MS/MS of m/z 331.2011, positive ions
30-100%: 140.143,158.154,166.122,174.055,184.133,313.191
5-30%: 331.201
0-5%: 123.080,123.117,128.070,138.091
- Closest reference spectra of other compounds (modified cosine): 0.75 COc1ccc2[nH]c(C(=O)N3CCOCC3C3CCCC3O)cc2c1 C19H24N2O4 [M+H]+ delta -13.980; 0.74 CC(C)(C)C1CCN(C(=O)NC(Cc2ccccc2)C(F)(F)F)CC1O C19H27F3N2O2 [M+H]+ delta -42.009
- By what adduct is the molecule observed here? [M+H]+
- Which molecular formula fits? C19H26N2O3
- Give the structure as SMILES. COc1ccc2[nH]c(C(=O)N3CCC(CC(C)(C)O)CC3)cc2c1
- Instrument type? Orbitrap ID-X
- Collision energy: 20% (normalized)
